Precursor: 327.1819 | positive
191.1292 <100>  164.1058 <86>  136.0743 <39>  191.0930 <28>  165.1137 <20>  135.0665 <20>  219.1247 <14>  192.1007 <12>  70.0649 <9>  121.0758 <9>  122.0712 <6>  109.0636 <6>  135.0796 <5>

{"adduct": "[M+H]+", "neutral_mass": "326.1743", "formula": "C18H22N4O2", "rdbe": "10", "smiles": "Cc1cccc(OC(C)C(=O)Nc2cc(N3CCCC3)ncn2)c1", "instrument": "Orbitrap ID-X", "collision_energy": "NCE 60"}
